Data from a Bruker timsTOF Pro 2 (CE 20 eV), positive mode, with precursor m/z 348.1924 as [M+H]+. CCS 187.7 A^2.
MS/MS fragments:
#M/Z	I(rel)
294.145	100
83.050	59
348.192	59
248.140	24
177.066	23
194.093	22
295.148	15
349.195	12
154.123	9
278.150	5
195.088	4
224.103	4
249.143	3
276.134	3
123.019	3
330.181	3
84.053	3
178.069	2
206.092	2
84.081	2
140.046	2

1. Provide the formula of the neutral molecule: C18H25N3O4
2. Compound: 9-[5-(cyclopropylmethoxy)pyrazine-2-carbonyl]-7-ethyl-2,6-dioxa-9-azaspiro[4.5]decane
3. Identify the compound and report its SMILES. CCC1CN(C(=O)c2cnc(OCC3CC3)cn2)CC2(CCOC2)O1
